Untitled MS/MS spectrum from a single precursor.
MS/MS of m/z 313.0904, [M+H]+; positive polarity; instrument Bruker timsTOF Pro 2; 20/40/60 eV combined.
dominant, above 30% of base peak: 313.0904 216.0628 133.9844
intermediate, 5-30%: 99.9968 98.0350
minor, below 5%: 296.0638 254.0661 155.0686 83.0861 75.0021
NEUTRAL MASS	312.0827
FORMULA	C11H16N6OS2
RDBE	7
SMILES	Nc1nnc(CSc2nnc(NC3CCCCC3)s2)o1
